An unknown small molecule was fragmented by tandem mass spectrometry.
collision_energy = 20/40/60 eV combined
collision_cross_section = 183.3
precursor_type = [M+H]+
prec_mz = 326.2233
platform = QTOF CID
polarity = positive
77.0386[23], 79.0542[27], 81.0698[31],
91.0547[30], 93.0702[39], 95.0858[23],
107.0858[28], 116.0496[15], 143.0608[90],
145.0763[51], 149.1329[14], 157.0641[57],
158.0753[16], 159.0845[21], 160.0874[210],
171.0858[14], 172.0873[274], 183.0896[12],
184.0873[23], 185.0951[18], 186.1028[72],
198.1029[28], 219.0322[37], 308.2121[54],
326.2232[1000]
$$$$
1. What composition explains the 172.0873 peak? C10H10N3+
2. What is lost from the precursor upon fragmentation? H2O (water) to 308.2121
3. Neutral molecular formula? C20H27N3O
4. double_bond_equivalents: 9
5. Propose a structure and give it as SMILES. N1(c2ncnc3ccc(C)cc23)CCCC1C1CC(C)CCC1O
